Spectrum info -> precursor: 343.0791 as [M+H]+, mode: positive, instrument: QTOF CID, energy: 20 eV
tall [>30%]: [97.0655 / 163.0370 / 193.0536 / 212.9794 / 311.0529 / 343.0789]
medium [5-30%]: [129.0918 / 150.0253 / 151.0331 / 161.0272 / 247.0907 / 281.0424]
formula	C14H18N2O4S2
smiles	COC(CS(=O)(=O)Nc1nsc2ccccc12)C1CCOC1
